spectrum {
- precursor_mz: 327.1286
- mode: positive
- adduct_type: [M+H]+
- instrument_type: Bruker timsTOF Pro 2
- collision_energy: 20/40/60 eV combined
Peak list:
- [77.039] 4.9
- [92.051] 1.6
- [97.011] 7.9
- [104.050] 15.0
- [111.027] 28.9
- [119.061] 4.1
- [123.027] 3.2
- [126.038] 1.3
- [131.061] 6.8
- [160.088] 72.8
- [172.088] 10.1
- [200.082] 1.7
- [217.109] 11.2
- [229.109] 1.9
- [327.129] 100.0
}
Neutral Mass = 326.1201
Formula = C17H18N4OS
Precursor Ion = C17H19N4OS+
Groups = amide, benzene ring, thiophene
Name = 2-(3-methyl-5-phenyl-1H-1,2,4-triazol-1-yl)-N-[2-(thiophen-2-yl)ethyl]acetamide
Smiles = Cc1nc(-c2ccccc2)n(CC(=O)NCCc2cccs2)n1
